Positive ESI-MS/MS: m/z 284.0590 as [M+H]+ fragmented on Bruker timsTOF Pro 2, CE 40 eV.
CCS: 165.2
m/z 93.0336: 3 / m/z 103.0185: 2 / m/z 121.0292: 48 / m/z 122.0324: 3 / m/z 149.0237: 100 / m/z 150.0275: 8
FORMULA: C12H13NO5S
SMILES: O=C(O)c1ccc(C(=O)NC2CCS(=O)(=O)C2)cc1
